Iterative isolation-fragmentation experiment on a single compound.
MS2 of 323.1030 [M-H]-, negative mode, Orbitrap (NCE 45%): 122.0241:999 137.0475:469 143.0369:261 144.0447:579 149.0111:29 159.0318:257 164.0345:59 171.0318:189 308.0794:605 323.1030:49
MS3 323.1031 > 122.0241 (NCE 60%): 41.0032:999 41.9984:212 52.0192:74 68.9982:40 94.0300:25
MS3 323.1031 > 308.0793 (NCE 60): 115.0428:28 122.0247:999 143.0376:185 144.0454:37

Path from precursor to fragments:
C18H15N2O4- -(CH3)-> C17H12N2O4-
1. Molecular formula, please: C18H16N2O4
2. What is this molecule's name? N-(2,4-dimethoxyphenyl)-4-hydroxyquinoline-3-carboxamide
3. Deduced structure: c1(OC)ccc(NC(=O)c2c[nH]c3ccccc3c2=O)c(OC)c1
